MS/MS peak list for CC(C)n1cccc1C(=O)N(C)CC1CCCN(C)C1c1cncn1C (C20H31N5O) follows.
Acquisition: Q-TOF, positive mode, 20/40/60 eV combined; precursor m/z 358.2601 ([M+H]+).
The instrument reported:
80.050	2 C5H6N+
83.061	9 C4H7N2+
94.030	35 C5H4NO+
94.066	5 C6H8N+
108.082	3 C7H10N+
110.097	95 C7H12N+
122.098	13 C8H12N+
135.093	11 C8H11N2+
136.077	70 C8H10NO+
161.109	6 C10H13N2+
179.119	3 C10H15N2O+
192.151	55 C11H18N3+
276.208	3 C16H26N3O+
327.219	9 C19H27N4O+
358.261	100 C20H32N5O+
